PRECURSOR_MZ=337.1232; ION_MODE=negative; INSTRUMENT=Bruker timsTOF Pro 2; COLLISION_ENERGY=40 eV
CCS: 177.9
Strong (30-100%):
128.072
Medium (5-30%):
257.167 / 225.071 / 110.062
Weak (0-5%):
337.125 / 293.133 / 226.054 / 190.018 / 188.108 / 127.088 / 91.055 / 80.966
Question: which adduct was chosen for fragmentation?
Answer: [M-H]-
Question: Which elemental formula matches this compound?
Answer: C16H22N2O4S
Question: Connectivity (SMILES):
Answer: O=C(O)C1CCCN(S(=O)(=O)NCC2CC2c2ccccc2)C1
